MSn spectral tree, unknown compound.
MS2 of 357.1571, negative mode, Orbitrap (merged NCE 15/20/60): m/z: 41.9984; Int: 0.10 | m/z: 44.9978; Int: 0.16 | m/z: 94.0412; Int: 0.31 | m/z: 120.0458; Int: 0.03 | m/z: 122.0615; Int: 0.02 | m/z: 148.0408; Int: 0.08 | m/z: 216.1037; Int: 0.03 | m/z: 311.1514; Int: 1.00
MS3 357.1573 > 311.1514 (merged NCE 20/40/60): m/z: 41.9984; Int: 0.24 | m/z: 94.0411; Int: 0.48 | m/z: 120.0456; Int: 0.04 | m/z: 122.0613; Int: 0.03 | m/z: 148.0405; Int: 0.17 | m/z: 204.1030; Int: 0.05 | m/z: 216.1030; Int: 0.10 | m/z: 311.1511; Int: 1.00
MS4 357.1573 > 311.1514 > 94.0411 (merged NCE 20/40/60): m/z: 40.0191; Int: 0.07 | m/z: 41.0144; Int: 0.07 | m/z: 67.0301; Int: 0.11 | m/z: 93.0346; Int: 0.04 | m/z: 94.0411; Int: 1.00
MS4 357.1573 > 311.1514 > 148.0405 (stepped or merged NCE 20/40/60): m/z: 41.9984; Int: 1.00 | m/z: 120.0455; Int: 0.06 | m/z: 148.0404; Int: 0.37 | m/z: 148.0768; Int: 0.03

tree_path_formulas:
C18H21N4O4- -(CH2O2)-> C17H19N4O2- -(C13H15NO2)-> C4H4N3-
C18H21N4O4- -(CH2O2)-> C17H19N4O2- -(C9H13N3)-> C8H6NO2-
adduct	[M+HCOO]-
formula	C17H20N4O2
smiles	O=C(NCc1cccc(O)c1)C1CCN(c2cnccn2)CC1
